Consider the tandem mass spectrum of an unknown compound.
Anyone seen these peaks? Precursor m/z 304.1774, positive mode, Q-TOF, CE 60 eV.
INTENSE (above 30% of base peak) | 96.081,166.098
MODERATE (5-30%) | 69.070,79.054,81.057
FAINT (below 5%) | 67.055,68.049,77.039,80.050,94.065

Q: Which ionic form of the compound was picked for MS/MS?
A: [M+H]+
Q: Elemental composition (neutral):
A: C15H21N5O2
Q: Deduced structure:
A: N#CCCN(C(=O)Cn1nc2n(c1=O)CCCCC2)C1CC1
Q: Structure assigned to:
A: N-(2-cyanoethyl)-N-cyclopropyl-2-{3-oxo-2H,3H,5H,6H,7H,8H,9H-[1,2,4]triazolo[4,3-a]azepin-2-yl}acetamide
